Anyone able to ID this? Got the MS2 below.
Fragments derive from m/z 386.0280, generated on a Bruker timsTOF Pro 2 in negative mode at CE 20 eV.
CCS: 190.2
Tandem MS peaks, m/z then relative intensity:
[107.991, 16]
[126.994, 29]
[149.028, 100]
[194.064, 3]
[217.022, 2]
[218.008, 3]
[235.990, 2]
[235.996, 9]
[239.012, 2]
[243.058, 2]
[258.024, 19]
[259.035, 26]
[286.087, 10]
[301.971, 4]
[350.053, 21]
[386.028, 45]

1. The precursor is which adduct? [M-H]-
2. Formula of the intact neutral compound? C16H18ClNO4S2
3. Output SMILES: O=S(=O)(Cc1csc(COc2ccc(Cl)cc2)n1)CC1CCOC1
